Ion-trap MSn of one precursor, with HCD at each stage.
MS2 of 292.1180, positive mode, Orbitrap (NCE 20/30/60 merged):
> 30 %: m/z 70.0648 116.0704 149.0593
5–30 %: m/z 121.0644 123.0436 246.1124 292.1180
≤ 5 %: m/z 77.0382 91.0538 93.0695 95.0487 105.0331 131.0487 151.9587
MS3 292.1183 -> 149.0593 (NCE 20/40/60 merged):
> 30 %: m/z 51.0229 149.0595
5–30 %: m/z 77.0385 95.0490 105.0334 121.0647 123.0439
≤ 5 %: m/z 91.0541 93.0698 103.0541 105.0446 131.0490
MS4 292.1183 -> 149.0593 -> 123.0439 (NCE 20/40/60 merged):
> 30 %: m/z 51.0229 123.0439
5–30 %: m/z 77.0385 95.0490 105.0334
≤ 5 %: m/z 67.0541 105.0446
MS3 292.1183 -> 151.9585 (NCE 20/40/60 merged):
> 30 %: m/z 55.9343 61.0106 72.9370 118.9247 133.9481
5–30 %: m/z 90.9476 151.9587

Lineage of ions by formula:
C15H18NO5+ -(C6H9NO3)-> C9H9O2+ -(C2H2)-> C7H7O2+
Adduct: [M+H]+
Formula: C15H17NO5
Smiles: O=C(O)C1CCCN1C(=O)Cc1ccc2c(c1)OCCO2
